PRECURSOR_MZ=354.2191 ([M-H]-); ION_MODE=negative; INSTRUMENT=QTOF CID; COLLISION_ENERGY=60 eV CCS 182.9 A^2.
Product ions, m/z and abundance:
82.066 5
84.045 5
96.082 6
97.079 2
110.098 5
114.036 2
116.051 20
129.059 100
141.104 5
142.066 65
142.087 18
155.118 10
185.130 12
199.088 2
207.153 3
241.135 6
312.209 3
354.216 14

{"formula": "C21H29N3O2", "fragments": "241.135 C15H17N2O-; 185.130 C9H17N2O2-; 155.118 C8H15N2O-; 142.066 C10H8N-; 129.059 C9H7N-; 116.051 C8H6N-; 96.082 C6H10N-; 84.045 C4H6NO-", "smiles": "CC1CN(C2CCOCC2)CCN1C(=O)CCc1ccc2[nH]ccc2c1", "name": "3-(1H-indol-5-yl)-1-[(2R)-2-methyl-4-(oxan-4-yl)piperazin-1-yl]propan-1-one"}
